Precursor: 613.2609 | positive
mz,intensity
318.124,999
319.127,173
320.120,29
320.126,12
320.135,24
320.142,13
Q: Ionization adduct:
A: [2M+Na]+
Q: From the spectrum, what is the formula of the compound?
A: C14H21N3O2S
Q: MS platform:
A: Bruker timsTOF Pro 2
Q: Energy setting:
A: 60 eV
Q: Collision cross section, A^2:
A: 238.8
